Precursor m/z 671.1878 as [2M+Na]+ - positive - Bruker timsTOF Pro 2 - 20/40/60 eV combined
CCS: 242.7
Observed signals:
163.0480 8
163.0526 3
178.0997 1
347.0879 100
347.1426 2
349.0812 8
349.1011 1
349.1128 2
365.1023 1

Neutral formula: C14H17ClN4O3. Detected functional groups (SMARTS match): ester; amide; imidazole; aryl chloride. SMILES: CCOC(=O)c1cn(CCNC(=O)c2cc(Cl)cn2C)cn1.
